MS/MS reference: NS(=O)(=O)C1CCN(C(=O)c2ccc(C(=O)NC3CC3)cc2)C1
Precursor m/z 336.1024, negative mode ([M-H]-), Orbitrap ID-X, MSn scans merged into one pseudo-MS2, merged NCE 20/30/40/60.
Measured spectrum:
WEAK (below 5%) | 255.1136 [C15H15N2O2-]
MEDIUM (5-30%) | 63.9623 [O2S-]
STRONG (above 30% of base peak) | 336.1026 [C15H18N3O4S-]; 79.9808 [H2NO2S-]; 61.9704 [NOS-]
